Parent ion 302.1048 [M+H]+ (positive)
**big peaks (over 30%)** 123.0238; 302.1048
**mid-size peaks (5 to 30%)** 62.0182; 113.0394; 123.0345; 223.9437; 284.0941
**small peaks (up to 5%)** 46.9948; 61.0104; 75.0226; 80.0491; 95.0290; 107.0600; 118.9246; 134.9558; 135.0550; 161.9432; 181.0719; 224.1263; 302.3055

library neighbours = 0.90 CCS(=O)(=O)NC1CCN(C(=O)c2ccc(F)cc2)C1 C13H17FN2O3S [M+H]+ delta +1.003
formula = C14H12FN5O2
name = 2-fluoro-N-(7-hydroxy-5,6-dimethyl[1,2,4]triazolo[1,5-a]pyrimidin-2-yl)benzamide
smiles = Cc1nc2nc(NC(=O)c3ccccc3F)[nH]n2c(=O)c1C
instrument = Orbitrap ID-X
collision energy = stepped or merged NCE 20/30/60
